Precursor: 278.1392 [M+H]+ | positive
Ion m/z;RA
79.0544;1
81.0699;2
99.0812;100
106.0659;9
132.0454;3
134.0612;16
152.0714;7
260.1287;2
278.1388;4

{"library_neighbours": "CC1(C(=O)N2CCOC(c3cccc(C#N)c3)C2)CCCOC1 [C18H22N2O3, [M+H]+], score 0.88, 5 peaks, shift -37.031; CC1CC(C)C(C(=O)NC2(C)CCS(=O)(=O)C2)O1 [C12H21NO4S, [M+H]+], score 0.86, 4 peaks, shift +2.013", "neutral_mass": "277.1314", "formula": "C15H19NO4", "precursor_ion": "C15H20NO4+", "smiles": "c1ccc(NC(=O)C2OC(C)CC2C)c(CC(=O)O)c1", "instrument": "Bruker timsTOF Pro 2", "collision_energy": "stepped 20/40/60 eV", "ccs": "160.6"}
